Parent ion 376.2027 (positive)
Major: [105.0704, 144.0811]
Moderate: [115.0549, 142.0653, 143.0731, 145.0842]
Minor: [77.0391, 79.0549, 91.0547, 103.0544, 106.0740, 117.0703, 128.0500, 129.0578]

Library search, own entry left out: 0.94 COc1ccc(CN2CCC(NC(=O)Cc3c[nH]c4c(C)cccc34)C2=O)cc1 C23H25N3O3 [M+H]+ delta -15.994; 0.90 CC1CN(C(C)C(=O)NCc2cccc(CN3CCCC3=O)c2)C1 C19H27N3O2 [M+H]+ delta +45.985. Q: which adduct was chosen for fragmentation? [M+H]+. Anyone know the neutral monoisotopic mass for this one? 375.1947. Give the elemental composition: C23H25N3O2. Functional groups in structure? amide, lactam, benzene ring, indole. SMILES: Cc1ccc(CN2CCC(NC(=O)Cc3c[nH]c4c(C)cccc34)C2=O)cc1. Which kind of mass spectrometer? Bruker timsTOF Pro 2. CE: 60 eV. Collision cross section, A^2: 196.2.
